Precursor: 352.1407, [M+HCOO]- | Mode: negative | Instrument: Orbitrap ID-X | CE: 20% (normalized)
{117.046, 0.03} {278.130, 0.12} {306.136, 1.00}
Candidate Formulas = C17H25NS2 (-1.1 ppm), C12H17F4N5 (+1.6 ppm), C16H21NO5 (+1.7 ppm), C17H17N5O (-2.6 ppm), C11H22ClN5O3 (+4.5 ppm); 12 CHNOPSFCl formulas within 5 ppm
Formula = C17H17N5O
Fragments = 306.136 C17H16N5O-
Smiles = CC(C)c1ccc(NC(=O)c2cccc(-n3cnnn3)c2)cc1
